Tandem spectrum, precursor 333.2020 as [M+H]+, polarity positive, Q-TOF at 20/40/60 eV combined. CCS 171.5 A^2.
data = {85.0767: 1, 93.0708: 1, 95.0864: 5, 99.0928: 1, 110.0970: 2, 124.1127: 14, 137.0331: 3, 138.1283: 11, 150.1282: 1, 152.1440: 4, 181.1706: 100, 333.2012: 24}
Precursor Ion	C14H24F3N6+
Fragments	181.1706 C11H21N2+, 152.1440 C10H18N+, 138.1283 C9H16N+, 124.1127 C8H14N+, 95.0864 C7H11+
Formula	C14H23F3N6
Rdbe	5
Smiles	CN1CCN(Cc2nnnn2CC(F)(F)F)C2(CCCCC2)C1
